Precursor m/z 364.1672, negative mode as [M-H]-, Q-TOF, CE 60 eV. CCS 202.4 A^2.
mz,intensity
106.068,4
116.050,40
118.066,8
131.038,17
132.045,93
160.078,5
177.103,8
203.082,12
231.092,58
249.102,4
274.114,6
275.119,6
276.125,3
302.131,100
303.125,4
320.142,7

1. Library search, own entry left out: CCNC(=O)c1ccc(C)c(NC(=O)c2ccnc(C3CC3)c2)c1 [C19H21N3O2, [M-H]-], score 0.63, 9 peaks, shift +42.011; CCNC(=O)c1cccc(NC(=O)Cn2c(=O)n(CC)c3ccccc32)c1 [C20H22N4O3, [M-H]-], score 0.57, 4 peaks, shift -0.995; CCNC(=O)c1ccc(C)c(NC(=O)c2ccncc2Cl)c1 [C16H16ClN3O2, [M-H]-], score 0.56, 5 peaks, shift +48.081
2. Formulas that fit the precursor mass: C16H26F3N3OS (-1.1 ppm), C21H23N3O3 (+1.5 ppm), C11H24FN9O2S (-3.5 ppm); 56 CHNOPSFCl formulas within 10 ppm
3. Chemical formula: C21H23N3O3
4. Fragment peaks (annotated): 302.131 C19H16N3O-; 231.092 C16H11N2-; 203.082 C11H11N2O2-; 177.103 C10H13N2O-; 132.045 C8H6NO-; 131.038 C8H5NO-; 118.066 C8H8N-; 116.050 C8H6N-
5. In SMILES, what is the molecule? CCNC(=O)c1ccc(C)c(NC(=O)c2ccc3c(c2)CCN3C(C)=O)c1
